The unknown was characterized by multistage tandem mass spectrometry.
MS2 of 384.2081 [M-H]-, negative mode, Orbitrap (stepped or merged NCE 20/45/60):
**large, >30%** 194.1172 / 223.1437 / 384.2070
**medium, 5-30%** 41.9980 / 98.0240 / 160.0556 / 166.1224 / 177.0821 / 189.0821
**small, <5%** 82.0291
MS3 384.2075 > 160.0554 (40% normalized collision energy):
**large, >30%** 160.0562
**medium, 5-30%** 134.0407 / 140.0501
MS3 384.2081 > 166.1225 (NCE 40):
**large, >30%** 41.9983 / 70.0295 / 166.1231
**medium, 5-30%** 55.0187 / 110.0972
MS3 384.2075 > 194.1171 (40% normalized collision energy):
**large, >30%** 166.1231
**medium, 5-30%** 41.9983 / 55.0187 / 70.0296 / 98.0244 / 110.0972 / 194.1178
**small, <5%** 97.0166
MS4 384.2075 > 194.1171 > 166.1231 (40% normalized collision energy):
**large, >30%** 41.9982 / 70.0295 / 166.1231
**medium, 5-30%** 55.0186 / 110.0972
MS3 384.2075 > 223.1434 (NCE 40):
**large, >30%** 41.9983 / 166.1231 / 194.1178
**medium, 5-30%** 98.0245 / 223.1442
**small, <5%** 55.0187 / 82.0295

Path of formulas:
C22H27FN3O2- -(C12H11FN2O)-> C10H16NO-
C22H27FN3O2- -(C11H11FN2)-> C11H16NO2- -(CO)-> C10H16NO-
1. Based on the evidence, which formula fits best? C22H28FN3O2
2. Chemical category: Indoles and derivatives / Indoles
3. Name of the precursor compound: N-cycloheptyl-1-[2-(5-fluoro-1H-indol-3-yl)ethyl]-5-oxopyrrolidine-3-carboxamide
4. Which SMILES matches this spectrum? O=C(NC1CCCCCC1)C1CC(=O)N(CCc2c[nH]c3ccc(F)cc23)C1
